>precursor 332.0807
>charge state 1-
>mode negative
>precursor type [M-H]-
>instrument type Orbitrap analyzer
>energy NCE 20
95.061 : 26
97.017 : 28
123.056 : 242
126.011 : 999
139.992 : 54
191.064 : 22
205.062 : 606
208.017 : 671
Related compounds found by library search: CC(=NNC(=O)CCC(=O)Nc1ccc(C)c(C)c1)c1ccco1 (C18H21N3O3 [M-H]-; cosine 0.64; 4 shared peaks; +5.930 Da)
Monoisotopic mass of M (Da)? 333.0880
Formulas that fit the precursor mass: C16H16ClN3O3 (-0.1 ppm), C13H19NO7S (-0.7 ppm), C14H15N5O3S (-4.8 ppm); 34 CHNOPSFCl formulas within 5 ppm
Empirical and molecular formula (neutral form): C16H16ClN3O3
Write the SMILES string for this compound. CC(=NNC(=O)CCC(=O)Nc1ccccc1Cl)c1ccco1
